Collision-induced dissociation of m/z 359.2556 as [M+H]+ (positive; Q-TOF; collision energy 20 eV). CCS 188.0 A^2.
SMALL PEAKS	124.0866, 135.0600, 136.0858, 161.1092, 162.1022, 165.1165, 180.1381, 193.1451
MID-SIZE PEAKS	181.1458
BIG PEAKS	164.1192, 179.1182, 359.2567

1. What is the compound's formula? C19H30N6O
2. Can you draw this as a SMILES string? Cc1cc(N2CCC(NCC3CCCOC3c3ccnn3C)CC2)[nH]n1
3. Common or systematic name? 1-(3-methyl-1H-pyrazol-5-yl)-N-{[(2R,3S)-2-(1-methyl-1H-pyrazol-5-yl)oxan-3-yl]methyl}piperidin-4-amine
